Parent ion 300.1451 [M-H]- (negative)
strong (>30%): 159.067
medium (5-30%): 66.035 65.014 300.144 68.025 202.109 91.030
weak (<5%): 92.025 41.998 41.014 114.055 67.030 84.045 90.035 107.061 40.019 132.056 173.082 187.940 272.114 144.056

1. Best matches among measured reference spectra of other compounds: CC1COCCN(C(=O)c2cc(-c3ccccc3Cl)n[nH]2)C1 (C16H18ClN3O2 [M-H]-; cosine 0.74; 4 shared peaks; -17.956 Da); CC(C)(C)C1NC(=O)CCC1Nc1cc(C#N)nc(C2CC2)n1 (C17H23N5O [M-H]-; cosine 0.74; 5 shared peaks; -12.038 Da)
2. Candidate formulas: C10H20ClN9 (-2.1 ppm), C8H24N5O5P (+2.9 ppm), C15H24FNO2S (+4.0 ppm), C15H19N5O2 (-5.0 ppm); 13 CHNOPSFCl formulas within 5 ppm
3. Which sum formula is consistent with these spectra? C15H19N5O2
4. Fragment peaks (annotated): 159.067 C8H7N4-, 66.035 C4H4N-, 65.014 C3HN2-
5. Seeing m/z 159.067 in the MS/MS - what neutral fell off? C7H11NO2
6. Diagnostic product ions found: 41.998 = cyanate
7. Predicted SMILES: O=C(NCCNc1cc(-n2cccc2)ncn1)C1CCCO1
8. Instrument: Orbitrap ID-X, MSn scans merged into one pseudo-MS2
9. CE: merged NCE 20/30/40/60
